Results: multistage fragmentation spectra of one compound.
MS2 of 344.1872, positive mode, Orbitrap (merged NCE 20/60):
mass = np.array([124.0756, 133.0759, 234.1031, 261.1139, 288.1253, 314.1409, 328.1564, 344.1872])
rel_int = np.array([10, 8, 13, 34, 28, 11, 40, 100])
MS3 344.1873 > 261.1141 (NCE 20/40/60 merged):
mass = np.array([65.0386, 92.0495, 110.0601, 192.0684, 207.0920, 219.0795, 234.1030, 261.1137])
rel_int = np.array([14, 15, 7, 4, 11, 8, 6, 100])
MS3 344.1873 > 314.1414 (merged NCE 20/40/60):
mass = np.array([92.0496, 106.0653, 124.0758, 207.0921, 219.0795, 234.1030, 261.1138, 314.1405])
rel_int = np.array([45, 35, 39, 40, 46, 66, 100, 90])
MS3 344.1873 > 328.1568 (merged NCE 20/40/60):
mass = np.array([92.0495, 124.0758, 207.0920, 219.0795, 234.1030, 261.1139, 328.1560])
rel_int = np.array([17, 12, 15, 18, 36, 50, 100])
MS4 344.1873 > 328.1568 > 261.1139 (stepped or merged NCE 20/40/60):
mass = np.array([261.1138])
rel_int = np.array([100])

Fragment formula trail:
C21H22N5+ -(C2H6)-> C19H16N5+
C21H22N5+ -(CH4)-> C20H18N5+
{"adduct": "[M+H]+", "formula": "C21H21N5", "smiles": "Cc1cccc(-c2[nH]c(C(C)(C)C)nc2-c2ccc3nccnc3c2)n1"}
